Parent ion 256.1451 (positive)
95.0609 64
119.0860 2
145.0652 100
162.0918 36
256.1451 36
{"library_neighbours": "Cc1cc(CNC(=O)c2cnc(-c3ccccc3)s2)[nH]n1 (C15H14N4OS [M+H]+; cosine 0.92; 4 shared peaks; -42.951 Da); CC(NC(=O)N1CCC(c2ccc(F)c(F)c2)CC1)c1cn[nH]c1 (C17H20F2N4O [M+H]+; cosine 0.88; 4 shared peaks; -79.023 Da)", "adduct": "[M+H]+", "candidate_formulas": "C7H19ClFN7 (+1.5 ppm), C15H17N3O (+2.6 ppm), C10H17F4N3 (+7.7 ppm), C10H23FNO3P (-8.4 ppm); 11 CHNOPSFCl formulas within 10 ppm", "formula": "C15H17N3O", "fragments": "162.0918 C10H12NO+, 145.0652 C10H9O+, 95.0609 C5H7N2+", "name": "N-[1-(1H-imidazol-2-yl)ethyl]-2,3-dihydro-1H-indene-5-carboxamide", "smiles": "N(C(=O)c1ccc2c(c1)CCC2)C(C)c1ncc[nH]1", "instrument": "Bruker timsTOF Pro 2", "collision_energy": "20 eV", "ccs": "166.7"}
